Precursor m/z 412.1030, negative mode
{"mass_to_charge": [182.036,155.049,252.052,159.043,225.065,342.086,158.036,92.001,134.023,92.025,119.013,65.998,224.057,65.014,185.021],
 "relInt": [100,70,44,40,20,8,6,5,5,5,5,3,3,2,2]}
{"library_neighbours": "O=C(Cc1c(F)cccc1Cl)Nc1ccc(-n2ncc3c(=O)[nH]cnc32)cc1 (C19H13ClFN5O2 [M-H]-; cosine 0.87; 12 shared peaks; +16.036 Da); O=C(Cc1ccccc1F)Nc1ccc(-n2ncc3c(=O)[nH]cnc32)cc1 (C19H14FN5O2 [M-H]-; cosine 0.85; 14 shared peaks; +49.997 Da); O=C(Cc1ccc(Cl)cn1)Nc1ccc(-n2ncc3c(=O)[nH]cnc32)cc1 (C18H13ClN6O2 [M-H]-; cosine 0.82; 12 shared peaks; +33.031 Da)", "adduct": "[M-H]-", "candidate_formulas": "C20H14F3N5O2 (+0.8 ppm), C23H16FN5S (-1.9 ppm), C11H23ClF3N5O4S (-2.1 ppm), C22H23NO3S2 (-4.0 ppm); 189 CHNOPSFCl formulas within 10 ppm", "formula": "C20H14F3N5O2", "smiles": "O=C(Cc1cccc(C(F)(F)F)c1)Nc1ccc(-n2ncc3c(=O)[nH]cnc32)cc1", "instrument": "Bruker timsTOF Pro 2", "collision_energy": "60 eV", "ccs": "199.7"}
